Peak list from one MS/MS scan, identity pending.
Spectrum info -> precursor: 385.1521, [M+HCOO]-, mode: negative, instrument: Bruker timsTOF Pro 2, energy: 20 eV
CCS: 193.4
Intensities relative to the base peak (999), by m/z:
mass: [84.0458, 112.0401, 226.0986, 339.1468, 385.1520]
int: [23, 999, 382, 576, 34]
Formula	C18H20N4O3
Smiles	CNC(=O)C1CC(=O)N(C2CN(C(=O)Cc3cccc(C#N)c3)C2)C1
